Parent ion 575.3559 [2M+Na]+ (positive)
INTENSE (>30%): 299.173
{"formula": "C16H24N2O2", "instrument": "Bruker timsTOF Pro 2", "collision_energy": "20 eV", "ccs": "241.2"}
